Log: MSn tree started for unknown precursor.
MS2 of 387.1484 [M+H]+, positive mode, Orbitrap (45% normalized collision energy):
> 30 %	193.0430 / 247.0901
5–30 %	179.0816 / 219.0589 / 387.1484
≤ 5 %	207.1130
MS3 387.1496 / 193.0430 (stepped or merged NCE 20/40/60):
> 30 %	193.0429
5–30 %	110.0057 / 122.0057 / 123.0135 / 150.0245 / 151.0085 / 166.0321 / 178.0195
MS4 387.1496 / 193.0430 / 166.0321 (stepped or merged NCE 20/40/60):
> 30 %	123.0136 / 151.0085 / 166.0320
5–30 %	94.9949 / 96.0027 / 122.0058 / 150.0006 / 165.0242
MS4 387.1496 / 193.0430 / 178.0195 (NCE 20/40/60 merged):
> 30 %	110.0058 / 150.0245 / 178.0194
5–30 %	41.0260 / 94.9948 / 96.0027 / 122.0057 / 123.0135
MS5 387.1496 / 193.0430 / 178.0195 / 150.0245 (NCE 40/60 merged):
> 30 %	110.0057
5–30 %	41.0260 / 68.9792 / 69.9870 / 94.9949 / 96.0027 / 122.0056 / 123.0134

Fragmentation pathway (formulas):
C19H23N4O3S+, minus C10H14N2O2 gives C9H9N2OS+, minus CHN gives C8H8NOS+
C19H23N4O3S+, minus C10H14N2O2 gives C9H9N2OS+, minus CH3 gives C8H6N2OS+, minus CO gives C7H6N2S+
1. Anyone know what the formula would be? C19H22N4O3S
2. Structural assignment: COc1ccc2sc(N3CCC(N4CC(=O)N(C5CC5)C4=O)CC3)nc2c1
3. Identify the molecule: 3-cyclopropyl-1-[1-(5-methoxy-1,3-benzothiazol-2-yl)piperidin-4-yl]imidazolidine-2,4-dione
